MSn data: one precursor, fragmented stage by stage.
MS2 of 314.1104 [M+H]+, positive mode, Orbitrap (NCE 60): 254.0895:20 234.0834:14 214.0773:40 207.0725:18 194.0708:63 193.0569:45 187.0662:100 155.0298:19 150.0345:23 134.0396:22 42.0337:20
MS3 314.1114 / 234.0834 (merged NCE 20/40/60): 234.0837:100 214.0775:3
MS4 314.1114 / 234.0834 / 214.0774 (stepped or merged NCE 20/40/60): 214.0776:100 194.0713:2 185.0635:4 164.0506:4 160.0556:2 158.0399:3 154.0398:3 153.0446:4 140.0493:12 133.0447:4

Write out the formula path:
C14H15F3N3O2+, minus C2H5FO2 gives C12H10F2N3+, minus FH gives C12H9FN3+
{"formula": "C14H14F3N3O2", "smiles": "COC(C(=O)Nc1cnn(C)c1)c1ccccc1C(F)(F)F"}
